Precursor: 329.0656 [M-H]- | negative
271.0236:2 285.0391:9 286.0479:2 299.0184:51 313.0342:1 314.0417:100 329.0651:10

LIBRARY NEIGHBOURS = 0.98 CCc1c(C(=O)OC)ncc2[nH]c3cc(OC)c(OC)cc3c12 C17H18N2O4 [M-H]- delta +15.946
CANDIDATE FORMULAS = C11H7FN10O2 (-2.6 ppm), C17H14O7 (-3.3 ppm), C12H16FN4O2PS (+4.0 ppm); 48 CHNOPSFCl formulas within 5 ppm
FORMULA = C17H14O7
RDBE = 11
CLASS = Benzenoids > Anthracenes > Anthraquinones
NAME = Aurantio-obtusin
SMILES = COc1c(O)cc2c(c1O)C(=O)c1c(cc(C)c(O)c1OC)C2=O
REPORTED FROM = Senna tora, Senna obtusifolia
INSTRUMENT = Orbitrap ID-X
COLLISION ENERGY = NCE 30
